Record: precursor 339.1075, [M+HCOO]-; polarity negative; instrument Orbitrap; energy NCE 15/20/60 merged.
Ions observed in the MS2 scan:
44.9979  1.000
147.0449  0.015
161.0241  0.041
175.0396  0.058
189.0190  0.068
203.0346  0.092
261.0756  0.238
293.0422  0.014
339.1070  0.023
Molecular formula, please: C15H18O6. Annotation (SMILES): COc1cc2oc(=O)ccc2cc1C(O)C(O)C(C)(C)O. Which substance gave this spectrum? Angelitriol.
